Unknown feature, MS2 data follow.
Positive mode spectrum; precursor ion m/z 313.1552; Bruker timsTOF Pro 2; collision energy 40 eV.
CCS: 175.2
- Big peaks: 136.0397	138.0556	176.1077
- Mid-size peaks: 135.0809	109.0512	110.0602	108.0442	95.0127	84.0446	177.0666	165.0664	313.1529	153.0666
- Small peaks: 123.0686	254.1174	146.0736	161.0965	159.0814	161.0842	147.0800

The [M+H]+ assignment implies a neutral mass of 313.1552 - 1.0073 = 312.1479 Da.
Mass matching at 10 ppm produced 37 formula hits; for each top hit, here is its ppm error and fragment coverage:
C11H20N8OS -0.5 ppm, 100%
C18H20N2O3 +1.7 ppm, 100%
C15H21FN2O4 -2.0 ppm, 100%
C13H21ClN6O +4.4 ppm, 100%
Coverage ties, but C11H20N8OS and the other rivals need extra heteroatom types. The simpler C18H20N2O3 is right (+1.7 ppm; RDBE 10).
Main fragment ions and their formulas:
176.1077 C11H14NO+, loss of C7H7NO2
138.0556 C7H8NO2+, loss of C11H13NO
136.0397 C7H6NO2+, loss of C11H15NO
135.0809 C9H11O+, loss of C9H10N2O2
110.0602 C6H8NO+, loss of C12H13NO2
109.0512 C6H7NO+, loss of C12H14NO2
108.0442 C6H6NO+, loss of C12H15NO2
Which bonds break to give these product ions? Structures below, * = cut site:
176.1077 *N1CCCc2cc(OC)ccc2C1
138.0556 *C(=O)c1ccc(=O)n(C)c1
136.0397 *C(=O)c1ccc(=O)n(C)c1
110.0602 *c1ccc(=O)n(C)c1
Record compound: 5-(7-methoxy-2,3,4,5-tetrahydro-1H-2-benzazepine-2-carbonyl)-1-methyl-1,2-dihydropyridin-2-one [C18H20N2O3] COc1ccc2c(c1)CCCN(C(=O)c1ccc(=O)n(C)c1)C2
